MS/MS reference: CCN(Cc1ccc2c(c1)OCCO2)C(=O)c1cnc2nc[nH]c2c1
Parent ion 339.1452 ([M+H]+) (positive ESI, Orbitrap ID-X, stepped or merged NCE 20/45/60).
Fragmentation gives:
119.0477 (8.6); 120.0555 (13.5); 121.0647 (7.6); 123.0438 (6.7); 146.0351 (5.9); 148.0509 (48.2); 149.0599 (62.5); 174.0541 (12.7); 175.0618 (5.2); 189.0779 (21.9)
192.1025 (43.8); 339.1446 (100.0)
